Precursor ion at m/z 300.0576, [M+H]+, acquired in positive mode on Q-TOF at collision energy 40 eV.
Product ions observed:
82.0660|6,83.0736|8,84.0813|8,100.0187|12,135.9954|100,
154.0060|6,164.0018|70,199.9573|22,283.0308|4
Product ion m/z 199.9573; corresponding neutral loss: C5H12N2
Formula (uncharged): C12H14ClN3O2S
What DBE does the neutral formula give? 7
Structure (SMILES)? N#Cc1ccc(S(=O)(=O)N2CCCC2CN)cc1Cl
